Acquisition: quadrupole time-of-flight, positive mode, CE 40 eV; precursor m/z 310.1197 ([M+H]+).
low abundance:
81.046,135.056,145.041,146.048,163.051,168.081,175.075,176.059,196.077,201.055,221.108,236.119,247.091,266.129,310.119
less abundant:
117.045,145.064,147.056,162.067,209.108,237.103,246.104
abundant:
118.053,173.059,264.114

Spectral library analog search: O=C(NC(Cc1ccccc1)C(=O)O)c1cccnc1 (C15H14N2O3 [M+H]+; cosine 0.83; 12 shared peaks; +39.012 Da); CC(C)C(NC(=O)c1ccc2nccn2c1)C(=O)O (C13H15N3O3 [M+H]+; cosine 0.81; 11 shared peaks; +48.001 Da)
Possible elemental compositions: C17H15N3O3 (+3.5 ppm), C9H16F5N3O3 (+4.0 ppm), C13H19F3NO2P (+6.1 ppm); 38 CHNOPSFCl formulas within 10 ppm
Suggest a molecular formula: C17H15N3O3
Q: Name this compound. (2R)-2-({imidazo[1,2-a]pyridin-6-yl}formamido)-3-phenylpropanoic acid
Canonical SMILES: O=C(NC(Cc1ccccc1)C(=O)O)c1ccc2nccn2c1
